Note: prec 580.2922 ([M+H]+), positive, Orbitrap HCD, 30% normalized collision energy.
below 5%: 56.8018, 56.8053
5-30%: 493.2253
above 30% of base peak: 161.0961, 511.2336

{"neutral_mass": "579.2846", "candidate_formulas": "C34H37N5O4 (+0.6 ppm), C20H42F4N9O2PS (-1.2 ppm), C27H42FN7O2S2 (+4.1 ppm), C28H45ClF3N3O2S (-4.1 ppm), C26H44ClF2N5O3S (+4.8 ppm); 164 CHNOPSFCl formulas within 5 ppm", "formula": "C34H37N5O4", "neutral_losses": "C4H9NO (morpholine) to 493.2253", "rdbe": "19", "class": "Benzene and substituted derivatives / Anilides", "smiles": "Cc1c(NC(=O)c2ccc(C(C)(C)C)cc2)cccc1-c1cn(C)c(=O)c(Nc2ccc(C(=O)N3CCOCC3)cc2)n1"}
